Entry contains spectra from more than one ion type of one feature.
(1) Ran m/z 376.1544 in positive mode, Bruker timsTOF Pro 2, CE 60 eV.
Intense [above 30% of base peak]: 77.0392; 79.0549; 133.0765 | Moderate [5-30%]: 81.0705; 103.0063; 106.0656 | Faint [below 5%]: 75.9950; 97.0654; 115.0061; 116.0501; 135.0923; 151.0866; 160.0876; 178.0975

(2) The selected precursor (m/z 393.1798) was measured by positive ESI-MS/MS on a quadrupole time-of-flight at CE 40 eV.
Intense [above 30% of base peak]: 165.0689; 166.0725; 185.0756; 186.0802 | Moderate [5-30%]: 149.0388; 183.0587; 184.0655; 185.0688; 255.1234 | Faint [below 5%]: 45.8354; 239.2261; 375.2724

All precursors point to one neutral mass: 375.1471 from 376.1544 as [M+H]+, 375.1460 from 393.1798 as [M+NH4]+.
Question: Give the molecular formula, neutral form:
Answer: C18H22ClN5O2
Question: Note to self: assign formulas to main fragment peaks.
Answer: from the [M+NH4]+ precursor, 186.0802 C8H13ClN3+, 184.0655 C8H11ClN3+
Question: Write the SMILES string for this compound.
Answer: O=C(NC1CC(Cn2cc(Cl)cn2)CC1O)c1cnc2c(n1)CCCC2
